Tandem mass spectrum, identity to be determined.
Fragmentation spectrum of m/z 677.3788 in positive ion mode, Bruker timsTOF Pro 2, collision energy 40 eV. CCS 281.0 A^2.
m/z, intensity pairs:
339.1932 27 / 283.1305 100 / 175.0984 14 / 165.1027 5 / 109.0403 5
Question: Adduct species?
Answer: [2M+H]+
Question: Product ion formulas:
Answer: 339.1932 C18H23N6O+; 283.1305 C14H15N6O+; 175.0984 C9H11N4+; 165.1027 C9H13N2O+; 109.0403 C5H5N2O+
Question: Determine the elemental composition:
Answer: C18H22N6O
Question: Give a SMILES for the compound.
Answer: c1(C(=O)Nc2cccc(-c3ncn(C)n3)c2)cc(C)n(C(C)(C)C)n1
